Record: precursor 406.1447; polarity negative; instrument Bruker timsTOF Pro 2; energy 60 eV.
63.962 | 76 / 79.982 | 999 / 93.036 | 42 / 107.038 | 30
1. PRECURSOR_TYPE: [M-H]-
2. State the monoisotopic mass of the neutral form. 407.1515
3. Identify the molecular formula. C19H25N3O5S
4. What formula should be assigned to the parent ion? C19H24N3O5S-
5. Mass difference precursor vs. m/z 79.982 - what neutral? C19H22N2O3
6. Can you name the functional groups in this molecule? amide; aniline nitrogen; sulfonamide; benzene ring; piperazine; furan
7. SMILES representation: CCOc1ccccc1N1CCN(C(=O)c2c(C)oc(C)c2S(N)(=O)=O)CC1
8. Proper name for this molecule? 4-[4-(2-ethoxyphenyl)piperazine-1-carbonyl]-2,5-dimethylfuran-3-sulfonamide
